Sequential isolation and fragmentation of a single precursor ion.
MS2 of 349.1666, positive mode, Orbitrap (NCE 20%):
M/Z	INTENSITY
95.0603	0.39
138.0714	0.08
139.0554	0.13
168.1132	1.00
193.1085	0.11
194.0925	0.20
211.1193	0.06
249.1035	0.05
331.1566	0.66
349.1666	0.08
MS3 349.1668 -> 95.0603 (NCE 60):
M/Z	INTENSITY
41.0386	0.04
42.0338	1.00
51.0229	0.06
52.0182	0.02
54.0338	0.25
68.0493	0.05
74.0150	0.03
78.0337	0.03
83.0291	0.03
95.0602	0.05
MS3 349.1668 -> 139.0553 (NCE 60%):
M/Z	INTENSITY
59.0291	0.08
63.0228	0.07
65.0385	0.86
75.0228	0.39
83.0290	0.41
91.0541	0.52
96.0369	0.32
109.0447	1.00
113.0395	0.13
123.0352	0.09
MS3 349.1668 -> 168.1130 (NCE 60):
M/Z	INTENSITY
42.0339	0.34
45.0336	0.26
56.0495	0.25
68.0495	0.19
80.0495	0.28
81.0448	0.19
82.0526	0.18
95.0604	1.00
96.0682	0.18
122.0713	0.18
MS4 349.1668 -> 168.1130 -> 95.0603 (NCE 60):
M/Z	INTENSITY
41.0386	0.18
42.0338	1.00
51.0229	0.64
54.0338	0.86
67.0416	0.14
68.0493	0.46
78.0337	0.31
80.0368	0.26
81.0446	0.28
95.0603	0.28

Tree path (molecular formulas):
C17H22FN4O3+ -(C12H15FN2O3)-> C5H7N2+
C17H22FN4O3+ -(C9H14N4O2)-> C8H8FO+
C17H22FN4O3+ -(C9H8FNO2)-> C8H14N3O+ -(C3H7NO)-> C5H7N2+
Question: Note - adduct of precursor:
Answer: [M+H]+
Question: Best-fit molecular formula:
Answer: C17H21FN4O3
Question: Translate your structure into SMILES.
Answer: C1(c2cnn(C)c2)CN(C(=O)NCc2ccc(CO)c(F)c2)CCO1
